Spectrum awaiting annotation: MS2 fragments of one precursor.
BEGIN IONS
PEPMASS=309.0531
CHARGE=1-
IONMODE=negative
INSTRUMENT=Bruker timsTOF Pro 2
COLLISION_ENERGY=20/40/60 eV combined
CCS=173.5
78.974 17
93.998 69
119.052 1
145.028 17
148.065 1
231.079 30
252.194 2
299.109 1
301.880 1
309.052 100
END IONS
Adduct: [M-H]-
Neutral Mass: 310.0599
Precursor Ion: C11H12F3N2O3S-
Fragments: 145.028 C7H4F3-; 93.998 CH4NO2S-; 78.974 HNO2S-
Formula: C11H13F3N2O3S
Rdbe: 5
Groups: amide, sulfonamide, benzene ring, trifluoromethyl
Smiles: CS(=O)(=O)NCCNC(=O)c1ccc(C(F)(F)F)cc1
Name: N-(2-methanesulfonamidoethyl)-4-(trifluoromethyl)benzamide
